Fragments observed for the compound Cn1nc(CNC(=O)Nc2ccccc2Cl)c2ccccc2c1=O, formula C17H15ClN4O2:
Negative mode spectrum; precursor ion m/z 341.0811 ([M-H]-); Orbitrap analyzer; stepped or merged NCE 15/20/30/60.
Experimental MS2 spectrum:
90.0343; 12 C6H4N-
102.0344; 14 C7H4N-
126.0112; 100 C6H5ClN-
159.0560; 26 C9H7N2O-
214.0614; 18 C11H8N3O2-
341.0799; 4 C17H14ClN4O2-
